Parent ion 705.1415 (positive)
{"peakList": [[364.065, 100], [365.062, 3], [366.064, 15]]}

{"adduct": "[2M+Na]+", "formula": "C15H19NO4S2", "fragments": "364.065 C15H19NNaO4S2+", "instrument": "Bruker timsTOF Pro 2", "collision_energy": "40 eV", "ccs": "250.1"}
